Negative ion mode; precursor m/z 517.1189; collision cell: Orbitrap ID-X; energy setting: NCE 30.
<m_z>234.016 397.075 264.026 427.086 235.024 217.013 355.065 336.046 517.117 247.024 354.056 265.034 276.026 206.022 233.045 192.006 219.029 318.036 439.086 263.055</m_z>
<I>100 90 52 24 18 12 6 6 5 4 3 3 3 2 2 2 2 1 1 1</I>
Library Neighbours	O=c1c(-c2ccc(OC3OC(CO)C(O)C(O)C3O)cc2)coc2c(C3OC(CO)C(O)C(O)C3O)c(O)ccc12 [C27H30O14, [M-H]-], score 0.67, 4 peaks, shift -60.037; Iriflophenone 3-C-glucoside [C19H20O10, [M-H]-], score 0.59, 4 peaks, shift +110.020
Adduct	[M-H]-
Formula	C21H26O15
Fragments	397.075 C17H17O11-, 264.026 C12H8O7-, 234.016 C11H6O6-
Smiles	O=c1ccc2c(O)c(C3OC(CO)C(O)C(O)C3O)c(O)c(OC3OC(CO)C(O)C(O)C3O)c2o1
